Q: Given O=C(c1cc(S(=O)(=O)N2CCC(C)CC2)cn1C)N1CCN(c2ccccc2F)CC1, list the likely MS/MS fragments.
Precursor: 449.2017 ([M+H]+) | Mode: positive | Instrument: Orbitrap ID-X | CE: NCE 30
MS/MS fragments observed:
- 98.0959;4
- 124.0387;5
- 172.0058;6
- 207.0927;5
- 269.0954;100
- 286.1352;14
- 346.1217;8
- 449.2005;4
